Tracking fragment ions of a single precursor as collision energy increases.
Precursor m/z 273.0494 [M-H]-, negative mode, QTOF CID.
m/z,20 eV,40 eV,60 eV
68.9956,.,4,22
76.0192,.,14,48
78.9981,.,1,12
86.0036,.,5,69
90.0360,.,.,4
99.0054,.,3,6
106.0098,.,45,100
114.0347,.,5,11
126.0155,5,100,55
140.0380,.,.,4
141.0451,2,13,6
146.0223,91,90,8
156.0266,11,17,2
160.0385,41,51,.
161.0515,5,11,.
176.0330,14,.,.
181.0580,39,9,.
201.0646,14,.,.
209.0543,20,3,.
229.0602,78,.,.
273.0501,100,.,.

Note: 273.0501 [C11H8F3N2O3-] is the top peak at low CE, replaced by 106.0098 [C6HFN-] once the energy is high.
- What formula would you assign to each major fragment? 229.0602 C10H8F3N2O-; 201.0646 C9H8F3N2-; 181.0580 C9H7F2N2-; 176.0330 C7H5F3NO-; 156.0266 C7H4F2NO-; 146.0223 C6H3F3N-; 141.0451 C9H5N2-; 126.0155 C6H2F2N-
- Formula: C11H9F3N2O3
- Output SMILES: O=C(NC1(C(=O)O)CC1)c1ccc(C(F)(F)F)cn1
